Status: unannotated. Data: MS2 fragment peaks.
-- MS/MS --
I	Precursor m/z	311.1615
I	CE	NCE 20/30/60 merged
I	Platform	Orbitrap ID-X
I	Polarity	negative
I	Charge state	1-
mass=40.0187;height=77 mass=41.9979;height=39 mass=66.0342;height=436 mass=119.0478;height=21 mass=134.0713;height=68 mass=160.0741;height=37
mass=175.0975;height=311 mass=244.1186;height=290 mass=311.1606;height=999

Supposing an [M-H]- ion, M works out to 311.1615 + 1.0073 = 312.1688 Da.
Formula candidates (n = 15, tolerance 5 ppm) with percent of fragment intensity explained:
C16H20N6O -3.5 ppm, 100%
C9H25N6O4P +4.1 ppm, 69%
C8H22ClFN10 -4.4 ppm, 92%
m/z 41.9979 is explained by C16H20N6O as CNO-; no subformula of C8H22ClFN10 matches it.
Highest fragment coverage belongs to C16H20N6O, which deviates by -3.5 ppm and has RDBE 10.
Fragment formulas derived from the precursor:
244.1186 C12H14N5O-, loss of C4H5N
175.0975 C9H11N4-, loss of C7H8N2O
66.0342 C4H4N-, loss of C12H15N5O
41.9979 CNO-, loss of C15H19N5; cyanate
40.0187 C2H2N-, loss of C14H17N5O
The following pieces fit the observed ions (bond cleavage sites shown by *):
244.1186 *CCNC(=O)c1cc(-c2c(C)nn(C)c2C)n[nH]1
175.0975 *c1cc(-c2c(C)nn(C)c2C)n[nH]1
66.0342 *n1cccc1
Taken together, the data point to Cc1nn(C)c(C)c1-c1cc(C(=O)NCCn2cccc2)[nH]n1 (C16H20N6O).
